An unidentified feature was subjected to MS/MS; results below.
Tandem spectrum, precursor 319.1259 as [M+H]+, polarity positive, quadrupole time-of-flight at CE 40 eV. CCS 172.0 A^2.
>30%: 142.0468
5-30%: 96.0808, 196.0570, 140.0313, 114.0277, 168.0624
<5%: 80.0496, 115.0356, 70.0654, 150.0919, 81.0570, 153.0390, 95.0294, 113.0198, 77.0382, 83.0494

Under [M+H]+, neutral M equals 319.1259 - 1.0073 = 318.1186 Da.
Elemental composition C17H16F2N2O2 (+2.0 ppm, RDBE 10), picked from 54 formulas within 10 ppm.
Interpreting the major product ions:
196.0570 C10H8F2NO+, loss of C7H9NO
168.0624 C9H8F2N+, loss of C8H9NO2
142.0468 C7H6F2N+, loss of C10H11NO2
140.0313 C7H4F2N+, loss of C10H13NO2
115.0356 C6H5F2+, loss of C11H12N2O2
114.0277 C6H4F2+, loss of C11H13N2O2
96.0808 C6H10N+, loss of C11H7F2NO2
80.0496 C5H6N+, loss of C12H11F2NO2
70.0654 C4H8N+, loss of C13H9F2NO2; pyrrolinium (proline/pyrrolidine immonium)
Substructures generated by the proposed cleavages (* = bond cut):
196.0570 *C1CC(=O)N(c2ccc(F)c(F)c2)C1
142.0468 *CN(*)c1ccc(F)c(F)c1
140.0313 *CN(*)c1ccc(F)c(F)c1
115.0356 *c1ccc(F)c(F)c1
Assigned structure C(#C)CN(C(=O)C1CC(=O)N(c2ccc(F)c(F)c2)C1)C1CC1; molecular formula C17H16F2N2O2.
